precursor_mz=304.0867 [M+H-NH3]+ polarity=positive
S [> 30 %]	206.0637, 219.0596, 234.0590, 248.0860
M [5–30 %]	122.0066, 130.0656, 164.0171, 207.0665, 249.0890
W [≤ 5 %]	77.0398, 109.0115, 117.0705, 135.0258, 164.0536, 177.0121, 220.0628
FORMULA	C13H16N6O2S
SMILES	CC1CCc2c(sc(NC(=O)Cn3cnnn3)c2C(N)=O)C1
INSTRUMENT	Bruker timsTOF Pro 2
COLLISION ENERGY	stepped 20/40/60 eV
CCS	179.8
